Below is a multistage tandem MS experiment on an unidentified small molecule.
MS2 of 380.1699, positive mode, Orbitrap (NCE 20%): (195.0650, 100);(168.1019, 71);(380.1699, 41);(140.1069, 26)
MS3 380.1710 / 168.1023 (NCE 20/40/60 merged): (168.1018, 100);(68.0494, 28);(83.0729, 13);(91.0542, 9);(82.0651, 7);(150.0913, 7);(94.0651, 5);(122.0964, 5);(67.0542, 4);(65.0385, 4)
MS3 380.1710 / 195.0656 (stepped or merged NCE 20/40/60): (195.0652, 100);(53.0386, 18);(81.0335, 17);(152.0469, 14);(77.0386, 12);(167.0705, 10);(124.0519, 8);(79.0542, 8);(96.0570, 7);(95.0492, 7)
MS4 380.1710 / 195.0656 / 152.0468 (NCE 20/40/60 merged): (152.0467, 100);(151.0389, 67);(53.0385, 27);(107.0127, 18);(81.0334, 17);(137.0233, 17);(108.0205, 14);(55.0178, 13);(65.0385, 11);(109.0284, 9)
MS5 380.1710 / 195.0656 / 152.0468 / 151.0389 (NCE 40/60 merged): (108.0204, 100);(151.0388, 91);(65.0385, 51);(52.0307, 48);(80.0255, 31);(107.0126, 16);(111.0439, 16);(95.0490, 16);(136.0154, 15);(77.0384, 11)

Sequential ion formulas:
C19H26NO7+, minus C10H12O5 gives C9H14NO2+
C19H26NO7+, minus C9H15NO3 gives C10H11O4+, minus C2H3O gives C8H8O3+, minus H gives C8H7O3+
Ionized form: [M+H]+
Which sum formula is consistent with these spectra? C19H25NO7
Any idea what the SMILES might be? COc1cc(C(=O)OC2(C(=O)O)CC3CCC(C2)N3C)cc(OC)c1OC
